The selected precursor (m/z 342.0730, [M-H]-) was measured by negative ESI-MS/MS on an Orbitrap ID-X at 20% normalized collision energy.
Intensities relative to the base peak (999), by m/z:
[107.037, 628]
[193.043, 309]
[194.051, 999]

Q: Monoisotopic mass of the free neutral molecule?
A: 343.0813
Q: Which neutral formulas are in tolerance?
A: C18H18NO2PS (+2.0 ppm), C17H11F6N (+2.1 ppm), C17H17N3OS2 (-3.0 ppm); 44 CHNOPSFCl formulas within 5 ppm
Q: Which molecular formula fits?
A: C17H17N3OS2
Q: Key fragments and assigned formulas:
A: 194.051 C9H10N2OS-; 193.043 C9H9N2OS-; 107.037 C6H5NO-
Q: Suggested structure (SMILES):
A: N(CC)C(=S)Nc1ccc(OCc2nc3ccccc3s2)cc1
